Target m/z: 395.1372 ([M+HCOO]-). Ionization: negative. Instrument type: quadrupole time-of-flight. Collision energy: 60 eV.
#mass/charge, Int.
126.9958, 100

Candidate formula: C18H23ClN2O3
What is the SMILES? O=C(CCOc1ccc(Cl)cc1)NC1CCN(C(=O)C2CC2)CC1
